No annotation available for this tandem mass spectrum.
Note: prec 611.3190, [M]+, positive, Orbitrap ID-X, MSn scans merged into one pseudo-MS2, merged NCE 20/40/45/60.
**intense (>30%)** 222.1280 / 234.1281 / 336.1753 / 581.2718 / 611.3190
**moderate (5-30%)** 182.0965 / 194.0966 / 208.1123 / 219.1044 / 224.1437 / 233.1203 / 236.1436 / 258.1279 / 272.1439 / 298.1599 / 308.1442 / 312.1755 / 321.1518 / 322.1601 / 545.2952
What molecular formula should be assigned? C42H44ClN2+
Does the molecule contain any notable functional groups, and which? aniline nitrogen, benzene ring
What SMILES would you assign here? CCN1C(=CC=C2CCCC(C=CC3=[N+](CC)c4ccc5ccccc5c4C3(C)C)=C2Cl)C(C)(C)c2c1ccc1ccccc21
